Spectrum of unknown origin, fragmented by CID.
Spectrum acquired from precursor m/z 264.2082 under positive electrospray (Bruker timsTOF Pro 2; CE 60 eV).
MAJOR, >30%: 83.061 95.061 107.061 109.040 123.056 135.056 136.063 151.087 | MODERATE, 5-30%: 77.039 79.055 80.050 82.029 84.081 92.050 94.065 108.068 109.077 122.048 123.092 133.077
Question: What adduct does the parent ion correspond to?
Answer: [M+H]+
Question: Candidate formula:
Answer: C15H25N3O
Question: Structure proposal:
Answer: Cc1n[nH]c(C(C)C)c1C(=O)N1CCCC(C)CC1
Question: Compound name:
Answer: 4-methyl-1-[3-methyl-5-(propan-2-yl)-1H-pyrazole-4-carbonyl]azepane
